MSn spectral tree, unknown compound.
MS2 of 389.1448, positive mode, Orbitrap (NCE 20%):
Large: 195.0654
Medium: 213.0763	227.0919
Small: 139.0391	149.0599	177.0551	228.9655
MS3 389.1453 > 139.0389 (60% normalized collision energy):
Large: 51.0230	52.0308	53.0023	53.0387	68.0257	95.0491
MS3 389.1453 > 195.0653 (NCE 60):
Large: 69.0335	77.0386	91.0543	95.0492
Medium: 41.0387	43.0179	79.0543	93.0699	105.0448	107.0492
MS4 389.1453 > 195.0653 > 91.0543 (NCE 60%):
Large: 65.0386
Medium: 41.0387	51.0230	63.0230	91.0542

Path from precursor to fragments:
C17H25O10+ -(C10H18O7)-> C7H7O3+
C17H25O10+ -(C7H14O6)-> C10H11O4+ -(C3H4O4)-> C7H7+
ADDUCT: [M+H]+
FORMULA: C17H24O10
CLASS: Terpene glycosides
NP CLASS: Terpenoids / Monoterpenoids / Iridoids monoterpenoids
NAME: Verbenalin
SMILES: COC(=O)C1=COC(OC2OC(CO)C(O)C(O)C2O)C2C(C)CC(=O)C12
MAIN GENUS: Verbena
